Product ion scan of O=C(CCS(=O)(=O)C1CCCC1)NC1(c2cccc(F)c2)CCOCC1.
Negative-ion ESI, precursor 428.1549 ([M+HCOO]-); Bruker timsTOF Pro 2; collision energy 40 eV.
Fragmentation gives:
strong (>30%): 133.0332 [C5H9O2S-]
medium (5-30%): 63.9632 [O2S-] 382.1521 [C19H25FNO4S-]
